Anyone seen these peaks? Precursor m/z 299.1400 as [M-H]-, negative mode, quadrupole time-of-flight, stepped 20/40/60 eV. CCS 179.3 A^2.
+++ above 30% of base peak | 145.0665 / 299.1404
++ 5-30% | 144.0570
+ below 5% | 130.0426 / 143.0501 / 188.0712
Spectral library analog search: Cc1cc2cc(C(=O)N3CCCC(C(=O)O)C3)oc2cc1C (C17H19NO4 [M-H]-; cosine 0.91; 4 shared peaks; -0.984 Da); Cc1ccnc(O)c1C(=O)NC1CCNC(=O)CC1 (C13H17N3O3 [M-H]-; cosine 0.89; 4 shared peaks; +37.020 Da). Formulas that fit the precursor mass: C17H20N2O3 (-0.4 ppm), C13H24F3O2P (+2.2 ppm), C12H21ClN6O (+2.5 ppm), C15H19F3N2O (+7.8 ppm), C9H21FN4O6 (+9.2 ppm); 32 CHNOPSFCl formulas within 10 ppm. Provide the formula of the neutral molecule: C17H20N2O3. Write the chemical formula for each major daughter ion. 145.0665 C10H9O-; 144.0570 C10H8O-. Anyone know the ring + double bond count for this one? 9. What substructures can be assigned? amide; lactam; benzene ring; furan. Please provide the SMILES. CCN1CC(NC(=O)c2coc3cc(C)c(C)cc23)CC1=O.
